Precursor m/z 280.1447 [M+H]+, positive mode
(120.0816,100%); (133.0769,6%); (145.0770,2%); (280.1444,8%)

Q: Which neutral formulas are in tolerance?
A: C17H17N3O (+0.9 ppm), C7H15F2N9O (+2.4 ppm), C16H22ClNO (-5.6 ppm), C10H14FN9 (+6.5 ppm); 16 CHNOPSFCl formulas within 10 ppm
Q: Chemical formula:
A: C17H17N3O
Q: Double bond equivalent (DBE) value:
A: 11
Q: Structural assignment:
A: Cc1ccc(-c2nnc(CN(C)c3ccccc3)o2)cc1
Q: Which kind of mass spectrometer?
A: Bruker timsTOF Pro 2
Q: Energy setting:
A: 20 eV
Q: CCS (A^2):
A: 171.3
